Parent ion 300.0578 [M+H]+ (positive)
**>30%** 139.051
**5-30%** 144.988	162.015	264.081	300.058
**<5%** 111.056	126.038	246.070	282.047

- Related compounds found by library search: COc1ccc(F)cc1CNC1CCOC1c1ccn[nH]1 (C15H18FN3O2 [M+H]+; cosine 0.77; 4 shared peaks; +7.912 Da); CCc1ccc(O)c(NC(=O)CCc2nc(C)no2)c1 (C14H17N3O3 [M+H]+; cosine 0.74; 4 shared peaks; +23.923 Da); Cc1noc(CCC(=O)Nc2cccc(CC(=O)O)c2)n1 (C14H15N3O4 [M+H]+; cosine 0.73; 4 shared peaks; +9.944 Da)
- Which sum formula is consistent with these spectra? C12H14ClN3O2S
- Best-matching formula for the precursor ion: C12H15ClN3O2S+
- Assign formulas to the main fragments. 264.081 C12H14N3O2S+; 144.988 C6H6ClS+; 139.051 C6H7N2O2+
- How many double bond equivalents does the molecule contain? 7
- Putative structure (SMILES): Cc1noc(CCC(=O)NCCc2ccc(Cl)s2)n1
- MS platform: Bruker timsTOF Pro 2
- Energy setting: 20 eV
- CCS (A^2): 163.3
